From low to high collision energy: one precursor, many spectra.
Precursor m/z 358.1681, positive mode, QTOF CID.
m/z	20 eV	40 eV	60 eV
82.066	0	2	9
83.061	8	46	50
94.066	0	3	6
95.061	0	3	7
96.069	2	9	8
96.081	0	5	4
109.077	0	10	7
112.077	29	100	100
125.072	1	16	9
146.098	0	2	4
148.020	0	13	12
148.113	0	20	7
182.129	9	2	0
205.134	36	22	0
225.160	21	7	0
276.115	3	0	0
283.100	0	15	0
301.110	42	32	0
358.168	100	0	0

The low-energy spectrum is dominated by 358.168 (C18H21FN5O2+), the high-energy spectrum by 112.077 (C6H10NO+).
{"adduct": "[M+H]+", "fragments": "301.110 C15H14FN4O2+, 283.100 C15H12FN4O+, 148.020 C8H3FNO+, 112.077 C6H10NO+, 83.061 C4H7N2+", "formula": "C18H20FN5O2", "smiles": "C(NC(=O)c1ccc(F)c(C#N)c1)C1OCCN(C)C1c1cncn1C"}
